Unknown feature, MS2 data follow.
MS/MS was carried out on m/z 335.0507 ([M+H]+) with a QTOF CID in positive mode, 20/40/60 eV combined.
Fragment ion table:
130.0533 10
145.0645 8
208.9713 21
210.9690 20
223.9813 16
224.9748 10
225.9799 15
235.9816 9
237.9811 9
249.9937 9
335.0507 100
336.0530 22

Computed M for [M+H]+: 335.0507 - 1.0073 = 334.0434
The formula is C14H15BrN4O (+1.5 ppm, RDBE 9).
Product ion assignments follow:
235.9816 C9H7BrN3+, loss of C5H9NO
223.9813 C8H7BrN3+, loss of C6H9NO
208.9713 C8H6BrN2+, loss of C6H10N2O
130.0533 C8H6N2+, loss of C6H10BrN2O
Cleaved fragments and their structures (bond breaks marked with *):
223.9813 *N(*)c1ccnc2cc(Br)cnc12
208.9713 *c1ccnc2cc(Br)cnc12
130.0533 *c1cnc2c(*)ccnc2c1
What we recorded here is 1-(7-bromo-1,5-naphthyridin-4-yl)piperidine-3-carboxamide, with formula C14H15BrN4O and SMILES NC(=O)C1CCCN(c2ccnc3cc(Br)cnc23)C1.
